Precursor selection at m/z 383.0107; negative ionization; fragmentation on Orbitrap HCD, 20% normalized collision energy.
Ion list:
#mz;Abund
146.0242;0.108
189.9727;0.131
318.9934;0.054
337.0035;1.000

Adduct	[M+HCOO]-
Formula	C14H11ClN2O4S
Precursor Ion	C15H12ClN2O6S-
Fragments	318.9934 C14H8ClN2O3S-; 189.9727 C6H5ClNO2S-; 146.0242 C8H4NO2-
Smiles	c1(S(N)(=O)=O)cc(C2(O)NC(=O)c3ccccc32)ccc1Cl
Name	chlorthalidone
